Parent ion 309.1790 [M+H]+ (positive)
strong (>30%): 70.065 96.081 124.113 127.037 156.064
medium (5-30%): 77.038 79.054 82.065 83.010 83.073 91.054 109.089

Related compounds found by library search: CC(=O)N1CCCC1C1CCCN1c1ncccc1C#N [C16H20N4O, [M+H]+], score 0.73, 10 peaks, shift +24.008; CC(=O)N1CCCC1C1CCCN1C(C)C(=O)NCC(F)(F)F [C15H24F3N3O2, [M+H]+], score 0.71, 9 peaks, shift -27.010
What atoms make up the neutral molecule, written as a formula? C14H23F3N2O2
Can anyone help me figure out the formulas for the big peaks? 127.037 C4H6F3O+, 124.113 C8H14N+, 96.081 C6H10N+
Telltale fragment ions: 70.065 = pyrrolinium (proline/pyrrolidine immonium)
Groups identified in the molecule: amide, tertiary amine, pyrrolidine, trifluoromethyl
What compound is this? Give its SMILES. FC(F)(F)COCCN1CCCC1C1CCCN1C(C)=O
Instrument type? Bruker timsTOF Pro 2
CE: 60 eV
CCS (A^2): 162.6
